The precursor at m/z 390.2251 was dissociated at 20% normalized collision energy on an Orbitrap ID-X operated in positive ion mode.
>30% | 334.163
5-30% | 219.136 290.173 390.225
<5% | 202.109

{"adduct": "[M+H]+", "formula": "C18H27N7O3", "rdbe": "9", "smiles": "CC(NC(=O)OC(C)(C)C)C(=O)NCc1nnc2ccc(N3CCCC3)nn12"}
